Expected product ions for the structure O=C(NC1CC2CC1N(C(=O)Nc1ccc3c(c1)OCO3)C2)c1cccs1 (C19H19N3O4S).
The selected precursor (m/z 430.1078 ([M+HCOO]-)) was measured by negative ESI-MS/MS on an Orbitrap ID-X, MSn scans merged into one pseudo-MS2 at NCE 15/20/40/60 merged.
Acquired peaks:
minor [below 5%]: [90.0348 [C6H4N-],41.0031 [C2HO-],221.0751 [C11H13N2OS-],67.0188,93.0345 [C6H5O-],44.9976 [CHO2-],126.0017 [C5H4NOS-],106.0298 [C6H4NO-],66.0348 [C4H4N-],94.0298 [C5H4NO-]]
moderate [5-30%]: [300.0988 [C15H14N3O4-],108.0454 [C6H6NO-],95.0137,134.0246 [C7H4NO2-],65.9984,107.0376 [C6H5NO-]]
major [above 30% of base peak]: [384.1022 [C19H18N3O4S-],136.0402 [C7H6NO2-],41.9983 [CNO-],82.9959 [C4H3S-]]
